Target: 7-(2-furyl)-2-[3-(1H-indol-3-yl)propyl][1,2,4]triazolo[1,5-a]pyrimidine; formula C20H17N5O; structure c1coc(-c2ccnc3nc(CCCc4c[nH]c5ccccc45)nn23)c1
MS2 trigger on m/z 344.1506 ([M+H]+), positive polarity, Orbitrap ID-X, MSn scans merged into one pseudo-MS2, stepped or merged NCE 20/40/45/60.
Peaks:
strong (>30%): 213.0771 [C11H9N4O+] 344.1501 [C20H18N5O+] 163.0501
medium (5-30%): 227.0928 [C12H11N4O+] 144.0807 [C10H10N+] 201.0770 [C10H9N4O+] 117.0447 90.0338 145.0396
weak (<5%): 93.0334 65.0385 115.0541 [C9H7+] 63.0229 117.0698 162.0661 118.0287 108.0443 143.0729 [C10H9N+] 91.0542 117.0573 [C8H7N+]
